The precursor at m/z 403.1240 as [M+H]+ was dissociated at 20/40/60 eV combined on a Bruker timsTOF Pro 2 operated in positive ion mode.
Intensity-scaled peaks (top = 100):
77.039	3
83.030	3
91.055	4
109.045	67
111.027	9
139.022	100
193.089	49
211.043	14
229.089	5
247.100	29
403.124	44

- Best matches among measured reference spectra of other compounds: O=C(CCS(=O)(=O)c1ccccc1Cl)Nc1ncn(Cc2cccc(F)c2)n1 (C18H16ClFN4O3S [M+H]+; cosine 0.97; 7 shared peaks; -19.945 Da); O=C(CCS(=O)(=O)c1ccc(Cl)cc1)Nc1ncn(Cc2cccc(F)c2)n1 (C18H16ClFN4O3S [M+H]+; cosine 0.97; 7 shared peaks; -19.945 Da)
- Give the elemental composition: C19H19FN4O3S
- Key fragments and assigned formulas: 211.043 C10H11O3S+; 109.045 C7H6F+; 91.055 C7H7+
- Assigned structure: Cc1ccc(S(=O)(=O)CCC(=O)Nc2ncn(Cc3cccc(F)c3)n2)cc1
